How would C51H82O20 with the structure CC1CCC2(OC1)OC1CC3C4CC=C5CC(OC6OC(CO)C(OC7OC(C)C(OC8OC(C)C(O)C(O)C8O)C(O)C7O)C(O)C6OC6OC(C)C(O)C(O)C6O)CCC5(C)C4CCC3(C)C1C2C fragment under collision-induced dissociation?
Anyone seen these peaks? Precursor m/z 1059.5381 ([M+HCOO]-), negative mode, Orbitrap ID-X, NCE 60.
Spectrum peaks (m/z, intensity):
m/z = 59.0133 height = 674, m/z = 71.0132 height = 651, m/z = 73.0288 height = 454,
m/z = 85.0289 height = 999, m/z = 87.0082 height = 273, m/z = 89.0238 height = 414,
m/z = 101.0238 height = 532, m/z = 113.0240 height = 220
